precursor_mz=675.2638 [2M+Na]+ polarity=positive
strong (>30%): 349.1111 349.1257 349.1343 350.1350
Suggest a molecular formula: C17H18N4O3
Which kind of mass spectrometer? Bruker timsTOF Pro 2
Collision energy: 20 eV
CCS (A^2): 251.2
